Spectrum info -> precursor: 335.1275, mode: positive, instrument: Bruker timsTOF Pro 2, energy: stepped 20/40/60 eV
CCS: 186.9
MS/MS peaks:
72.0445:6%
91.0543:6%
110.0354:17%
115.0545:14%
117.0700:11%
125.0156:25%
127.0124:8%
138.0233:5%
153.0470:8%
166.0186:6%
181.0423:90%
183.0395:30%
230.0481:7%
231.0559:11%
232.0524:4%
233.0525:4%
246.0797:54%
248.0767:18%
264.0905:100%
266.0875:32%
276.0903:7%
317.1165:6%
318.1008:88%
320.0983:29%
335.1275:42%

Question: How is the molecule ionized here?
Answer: [M+H]+
Question: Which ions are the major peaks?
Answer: 318.1008 C16H17ClN3O2+, 264.0905 C13H15ClN3O+, 246.0797 C13H13ClN3+, 181.0423 C10H10ClO+, 125.0156 C7H6Cl+, 117.0700 C9H9+, 115.0545 C9H7+, 110.0354 C4H4N3O+
Question: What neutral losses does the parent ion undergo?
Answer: H3N (ammonia) to 318.1008
Question: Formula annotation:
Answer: C16H19ClN4O2
Question: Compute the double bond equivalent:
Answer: 9
Question: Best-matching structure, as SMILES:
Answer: CC(C)c1ccc(C(=O)Nc2ccn(CCC(N)=O)n2)cc1Cl
